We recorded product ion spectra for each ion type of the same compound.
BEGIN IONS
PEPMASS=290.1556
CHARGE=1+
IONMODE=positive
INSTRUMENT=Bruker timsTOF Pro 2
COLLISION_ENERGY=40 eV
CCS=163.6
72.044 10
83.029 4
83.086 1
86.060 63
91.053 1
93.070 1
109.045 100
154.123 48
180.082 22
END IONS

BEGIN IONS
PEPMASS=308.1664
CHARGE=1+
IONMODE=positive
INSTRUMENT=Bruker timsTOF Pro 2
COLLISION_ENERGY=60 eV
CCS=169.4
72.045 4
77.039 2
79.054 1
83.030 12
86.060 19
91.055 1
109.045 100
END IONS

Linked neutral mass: 307.1589 from 290.1556 as [M+H-H2O]+; 307.1591 from 308.1664 as [M+H]+
Best-fit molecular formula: C17H22FNO3
Top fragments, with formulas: from the [M+H]+ precursor, 109.045 C7H6F+, 86.060 C4H8NO+, 72.045 C3H6NO+
Identify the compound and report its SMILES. O=C(Cc1ccc(F)cc1)N1CCOCC1C1CCCC1O
Exam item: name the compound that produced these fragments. 2-(4-fluorophenyl)-1-[3-(2-hydroxycyclopentyl)morpholin-4-yl]ethan-1-one
